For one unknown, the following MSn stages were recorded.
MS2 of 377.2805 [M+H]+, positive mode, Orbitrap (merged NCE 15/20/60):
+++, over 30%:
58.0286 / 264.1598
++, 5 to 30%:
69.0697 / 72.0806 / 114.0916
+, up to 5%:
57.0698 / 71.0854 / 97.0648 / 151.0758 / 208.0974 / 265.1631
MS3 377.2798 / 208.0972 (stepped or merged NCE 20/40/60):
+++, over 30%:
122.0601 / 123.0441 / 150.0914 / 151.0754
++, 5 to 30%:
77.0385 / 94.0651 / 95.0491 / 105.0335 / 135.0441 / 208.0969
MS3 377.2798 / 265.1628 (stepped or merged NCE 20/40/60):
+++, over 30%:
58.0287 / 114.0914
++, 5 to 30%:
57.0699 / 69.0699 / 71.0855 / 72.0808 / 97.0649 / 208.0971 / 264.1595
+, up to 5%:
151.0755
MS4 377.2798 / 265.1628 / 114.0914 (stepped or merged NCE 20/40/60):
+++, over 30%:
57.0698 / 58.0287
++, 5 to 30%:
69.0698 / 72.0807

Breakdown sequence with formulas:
C22H37N2O3+, minus C11H23N gives C11H14NO3+
Question: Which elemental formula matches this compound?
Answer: C22H36N2O3
Question: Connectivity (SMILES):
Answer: CC1CCC(NCc2ccc(OCC(=O)NC(C)(C)C)c(OCC)c2)CC1
